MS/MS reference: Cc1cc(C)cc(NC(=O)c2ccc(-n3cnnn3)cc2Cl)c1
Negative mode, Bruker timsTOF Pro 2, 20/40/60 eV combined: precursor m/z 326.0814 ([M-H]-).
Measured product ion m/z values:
Large	115.0305,151.0074,179.0134
Medium	65.0152,149.9993,262.0992,298.0772,326.0829
